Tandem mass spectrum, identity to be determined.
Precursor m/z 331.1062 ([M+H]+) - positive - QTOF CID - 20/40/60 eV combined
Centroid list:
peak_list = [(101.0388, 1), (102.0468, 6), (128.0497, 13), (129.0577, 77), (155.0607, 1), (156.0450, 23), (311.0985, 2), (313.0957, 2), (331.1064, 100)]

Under [M+H]+, neutral M equals 331.1062 - 1.0073 = 330.0989 Da.
formula_candidates=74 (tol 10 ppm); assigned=C18H13F3N2O; error=+2.8 ppm; rdbe=12
Breaking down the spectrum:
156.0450 C10H6NO+, loss of C8H8F3N
129.0577 C9H7N+, loss of C9H7F3NO
128.0497 C9H6N+, loss of C9H8F3NO
Which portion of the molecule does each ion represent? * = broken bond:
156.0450 *C(=O)c1ccc2ncccc2c1
129.0577 *c1ccc2ncccc2c1
128.0497 *c1ccc2ncccc2c1
With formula C18H13F3N2O, the structure that explains the spectrum is Cc1ccc(C(F)(F)F)cc1NC(=O)c1ccc2ncccc2c1.
